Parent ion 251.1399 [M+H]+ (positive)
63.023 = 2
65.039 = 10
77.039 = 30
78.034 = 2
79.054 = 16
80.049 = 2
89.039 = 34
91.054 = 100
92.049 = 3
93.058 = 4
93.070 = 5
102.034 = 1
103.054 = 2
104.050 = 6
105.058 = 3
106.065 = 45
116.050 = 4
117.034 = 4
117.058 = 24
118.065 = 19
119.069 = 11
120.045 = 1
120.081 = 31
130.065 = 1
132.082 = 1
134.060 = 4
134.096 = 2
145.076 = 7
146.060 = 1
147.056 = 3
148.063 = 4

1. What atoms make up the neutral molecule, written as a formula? C13H18N2O3
2. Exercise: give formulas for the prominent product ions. 120.081 C8H10N+, 106.065 C7H8N+, 91.054 C7H7+, 89.039 C7H5+, 77.039 C6H5+
3. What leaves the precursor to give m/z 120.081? C5H9NO3
4. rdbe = 6
5. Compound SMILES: COC(=O)CNc1cc(C(=O)NCC)ccc1C
6. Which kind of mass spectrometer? Bruker timsTOF Pro 2
7. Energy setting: 60 eV
8. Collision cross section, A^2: 157.1
